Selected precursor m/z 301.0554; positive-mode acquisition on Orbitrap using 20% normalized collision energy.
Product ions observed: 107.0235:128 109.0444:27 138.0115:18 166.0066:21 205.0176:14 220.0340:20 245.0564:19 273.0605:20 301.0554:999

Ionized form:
[M+H]+
Predicted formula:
C14H9FN4OS
Can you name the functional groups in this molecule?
benzene ring; furan; aryl fluoride
2D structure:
Fc1ccc(Cc2nnc3sc(-c4ccco4)nn23)cc1
